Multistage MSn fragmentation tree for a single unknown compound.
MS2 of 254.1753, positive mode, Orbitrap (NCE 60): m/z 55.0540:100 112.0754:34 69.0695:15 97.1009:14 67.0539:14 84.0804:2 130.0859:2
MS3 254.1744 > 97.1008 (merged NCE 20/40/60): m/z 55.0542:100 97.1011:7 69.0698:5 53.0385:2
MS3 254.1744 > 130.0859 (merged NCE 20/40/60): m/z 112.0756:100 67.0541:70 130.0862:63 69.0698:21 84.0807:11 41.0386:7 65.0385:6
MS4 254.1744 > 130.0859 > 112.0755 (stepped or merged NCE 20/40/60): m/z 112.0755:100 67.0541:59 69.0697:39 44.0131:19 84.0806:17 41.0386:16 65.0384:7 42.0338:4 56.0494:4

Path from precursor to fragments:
C14H24NO3+ -(C7H11NO3)-> C7H13+
C14H24NO3+ -(C8H12O)-> C6H12NO2+ -(H2O)-> C6H10NO+
adduct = [M+H]+
formula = C14H23NO3
smiles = O=C(O)C1CCC(NC(=O)C2CCCCCC2)C1
